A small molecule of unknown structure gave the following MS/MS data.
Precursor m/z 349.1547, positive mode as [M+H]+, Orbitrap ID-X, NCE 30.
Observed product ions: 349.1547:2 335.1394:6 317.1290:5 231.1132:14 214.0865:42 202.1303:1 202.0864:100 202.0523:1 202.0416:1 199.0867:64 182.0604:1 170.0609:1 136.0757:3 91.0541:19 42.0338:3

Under [M+H]+, neutral M equals 349.1547 - 1.0073 = 348.1474 Da.
There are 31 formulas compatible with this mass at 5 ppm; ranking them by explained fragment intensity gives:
C21H20N2O3 +0.1 ppm, 100%
C11H18F2N8O3 +1.2 ppm, 100%
C15H21N6O2P +3.1 ppm, 96%
C14H17FN8O2 +4.5 ppm, 96%
Rather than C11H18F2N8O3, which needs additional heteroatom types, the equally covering C21H20N2O3 is selected (+0.1 ppm, RDBE 13).
Explained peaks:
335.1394 C20H19N2O3+, loss of CH2
317.1290 C20H17N2O2+, loss of methanol (CH4O)
231.1132 C13H15N2O2+, loss of C8H6O
214.0865 C13H12NO2+, loss of C8H9NO
202.0864 C12H12NO2+, loss of C9H9NO
199.0867 C12H11N2O+, loss of C9H10O2
91.0541 C7H7+, loss of C14H14N2O3; benzyl/tropylium
Substructure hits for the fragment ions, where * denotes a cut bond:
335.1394 *OC(=O)c1ccc2[nH]c3c(c2c1)CCN(C(=O)Cc1ccccc1)C3
317.1290 *C(=O)c1ccc2[nH]c3c(c2c1)CCN(C(=O)Cc1ccccc1)C3
231.1132 *N1CCc2c([nH]c3ccc(C(=O)OC)cc23)C1
214.0865 *CCc1c(C*)[nH]c2ccc(C(=O)OC)cc12
All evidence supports C21H20N2O3 with the connectivity O(C)C(=O)c1ccc2[nH]c3c(c2c1)CCN(C(=O)Cc1ccccc1)C3.
